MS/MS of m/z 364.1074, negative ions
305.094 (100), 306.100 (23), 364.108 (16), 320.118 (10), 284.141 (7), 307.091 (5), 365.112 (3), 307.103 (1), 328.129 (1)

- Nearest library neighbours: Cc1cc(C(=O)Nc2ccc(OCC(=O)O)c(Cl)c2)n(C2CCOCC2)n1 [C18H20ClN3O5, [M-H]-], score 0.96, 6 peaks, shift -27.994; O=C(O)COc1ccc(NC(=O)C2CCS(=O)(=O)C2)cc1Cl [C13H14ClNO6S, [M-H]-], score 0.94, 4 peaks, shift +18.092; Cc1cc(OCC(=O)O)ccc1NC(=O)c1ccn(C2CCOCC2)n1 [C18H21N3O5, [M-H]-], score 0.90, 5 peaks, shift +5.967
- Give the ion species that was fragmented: [M-H]-
- Formula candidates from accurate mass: C17H20ClN3O4 (+1.2 ppm), C13H21FN3O6P (-1.4 ppm), C14H21ClFN3O5 (-1.9 ppm), C14H17FN7O2P (-5.1 ppm); 106 CHNOPSFCl formulas within 10 ppm
- Formula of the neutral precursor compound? C17H20ClN3O4
- Give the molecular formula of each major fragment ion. 320.118 C16H19ClN3O2-, 284.141 C16H18N3O2-
- What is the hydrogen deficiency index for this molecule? 9
- Title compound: 2-{2-chloro-4-[1-(pentan-3-yl)-1H-pyrazole-5-amido]phenoxy}acetic acid
- Write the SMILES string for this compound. CCC(CC)n1nccc1C(=O)Nc1ccc(OCC(=O)O)c(Cl)c1
- Instrument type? Bruker timsTOF Pro 2
- CE: 20 eV
- CCS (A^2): 189.5
